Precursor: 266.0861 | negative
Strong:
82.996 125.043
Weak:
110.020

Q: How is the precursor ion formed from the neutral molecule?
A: [M-H]-
Q: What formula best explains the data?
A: C13H17NO3S
Q: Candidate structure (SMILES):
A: O=C(O)C1CCN(C(=O)c2sccc2C(C)C)C1
Q: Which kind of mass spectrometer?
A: Bruker timsTOF Pro 2
Q: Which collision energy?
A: 40 eV
Q: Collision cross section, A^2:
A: 175.3
